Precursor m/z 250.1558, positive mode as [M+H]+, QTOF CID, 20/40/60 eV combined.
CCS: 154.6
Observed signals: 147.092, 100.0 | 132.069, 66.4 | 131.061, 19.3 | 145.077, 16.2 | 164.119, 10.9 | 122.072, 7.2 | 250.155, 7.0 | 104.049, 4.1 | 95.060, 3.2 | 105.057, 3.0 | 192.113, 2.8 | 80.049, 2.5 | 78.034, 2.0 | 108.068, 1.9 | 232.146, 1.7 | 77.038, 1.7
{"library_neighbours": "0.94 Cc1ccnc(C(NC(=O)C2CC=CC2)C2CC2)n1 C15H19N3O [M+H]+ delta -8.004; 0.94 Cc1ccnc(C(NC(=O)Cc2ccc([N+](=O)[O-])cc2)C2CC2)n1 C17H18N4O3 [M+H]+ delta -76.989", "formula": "C13H19N3O2", "fragments": "164.119 C9H14N3+, 147.092 C9H11N2+, 145.077 C9H9N2+, 132.069 C8H8N2+, 131.061 C8H7N2+", "smiles": "n1c(C)ccnc1C(NC(=O)CCOC)C1CC1"}
